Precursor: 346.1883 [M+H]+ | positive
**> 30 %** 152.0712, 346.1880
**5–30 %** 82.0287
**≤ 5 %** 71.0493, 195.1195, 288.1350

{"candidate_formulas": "C14H24FN5O4 (-0.6 ppm), C17H23N5O3 (+2.7 ppm), C13H29ClFN3O4 (-5.9 ppm), C15H22F3N5O (+9.8 ppm); 37 CHNOPSFCl formulas within 10 ppm", "formula": "C17H23N5O3", "precursor_ion": "C17H24N5O3+", "groups": "amide; methoxy; piperazine; pyrimidine", "smiles": "COc1ccnc(N2CCN(C(=O)c3c(C)noc3C(C)C)CC2)n1", "instrument": "Bruker timsTOF Pro 2", "collision_energy": "stepped 20/40/60 eV", "ccs": "183.8"}
